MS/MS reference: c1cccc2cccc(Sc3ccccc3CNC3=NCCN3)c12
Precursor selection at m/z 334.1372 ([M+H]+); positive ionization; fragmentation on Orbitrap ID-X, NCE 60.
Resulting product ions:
# ABUNDANT
216.0933	247.0574 [C17H11S+]
# LESS ABUNDANT
115.0539	171.0262	215.0855	234.0498 [C16H10S+]
# LOW ABUNDANCE
81.0332	121.0104 [C7H5S+]	249.0732 [C17H13S+]
